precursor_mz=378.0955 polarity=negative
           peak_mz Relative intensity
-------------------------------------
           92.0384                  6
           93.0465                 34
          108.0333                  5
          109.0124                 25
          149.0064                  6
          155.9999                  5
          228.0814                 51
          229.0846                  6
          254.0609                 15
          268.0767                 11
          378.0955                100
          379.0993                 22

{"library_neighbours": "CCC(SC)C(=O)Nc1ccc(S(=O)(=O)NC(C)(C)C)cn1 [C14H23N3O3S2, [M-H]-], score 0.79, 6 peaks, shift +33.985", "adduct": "[M-H]-", "formula": "C17H21N3O3S2", "smiles": "CC(C)(C)NS(=O)(=O)c1ccc(NC(=O)CSc2ccccc2)nc1", "instrument": "Bruker timsTOF Pro 2", "collision_energy": "stepped 20/40/60 eV", "ccs": "195.3"}
